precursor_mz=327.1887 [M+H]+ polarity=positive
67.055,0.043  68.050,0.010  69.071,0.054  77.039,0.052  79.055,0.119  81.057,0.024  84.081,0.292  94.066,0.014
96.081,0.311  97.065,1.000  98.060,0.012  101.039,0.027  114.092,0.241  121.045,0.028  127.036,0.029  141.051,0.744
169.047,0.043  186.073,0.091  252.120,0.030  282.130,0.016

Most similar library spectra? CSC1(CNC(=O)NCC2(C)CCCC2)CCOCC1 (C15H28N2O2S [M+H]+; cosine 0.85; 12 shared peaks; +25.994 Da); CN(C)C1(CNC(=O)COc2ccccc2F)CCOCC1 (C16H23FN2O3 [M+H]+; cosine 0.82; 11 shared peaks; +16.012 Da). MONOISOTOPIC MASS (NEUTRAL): 326.1806. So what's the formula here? C17H24F2N2O2. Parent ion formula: C17H25F2N2O2+. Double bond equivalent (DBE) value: 6. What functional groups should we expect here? amide, tertiary amine, benzene ring, aryl fluoride. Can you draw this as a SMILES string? CN(C)C1(CNC(=O)CCc2cccc(F)c2F)CCOCC1. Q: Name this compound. 3-(2,3-difluorophenyl)-N-{[4-(dimethylamino)oxan-4-yl]methyl}propanamide. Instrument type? Bruker timsTOF Pro 2. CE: 40 eV. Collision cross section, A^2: 168.4.
